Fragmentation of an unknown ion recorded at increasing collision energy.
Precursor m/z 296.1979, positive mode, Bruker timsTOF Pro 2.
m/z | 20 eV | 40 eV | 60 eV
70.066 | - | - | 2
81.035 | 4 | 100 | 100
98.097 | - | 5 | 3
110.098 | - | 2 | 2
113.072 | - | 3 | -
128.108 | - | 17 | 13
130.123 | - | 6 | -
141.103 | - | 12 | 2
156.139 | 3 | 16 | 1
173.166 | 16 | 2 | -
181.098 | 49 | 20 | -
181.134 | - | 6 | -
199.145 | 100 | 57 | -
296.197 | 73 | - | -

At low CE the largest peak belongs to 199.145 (C10H19N2O2+); by high CE, 81.035 (C5H5O+) is largest.
ADDUCT: [M+H]+
FORMULA: C15H25N3O3
SMILES: CC1CN(CCCNC(=O)NCc2ccco2)CC(C)O1
